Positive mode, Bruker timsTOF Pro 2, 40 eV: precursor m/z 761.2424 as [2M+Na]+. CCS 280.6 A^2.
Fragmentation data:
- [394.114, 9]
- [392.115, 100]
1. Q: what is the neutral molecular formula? C18H19N5O2S
2. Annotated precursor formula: C36H38N10NaO4S2+
3. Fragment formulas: 392.115 C18H19N5NaO2S+
